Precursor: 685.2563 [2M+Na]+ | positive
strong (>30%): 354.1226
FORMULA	C17H18FN3O3
FRAGMENTS	354.1226 C17H18FN3NaO3+
INSTRUMENT	Bruker timsTOF Pro 2
COLLISION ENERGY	40 eV
CCS	248.1
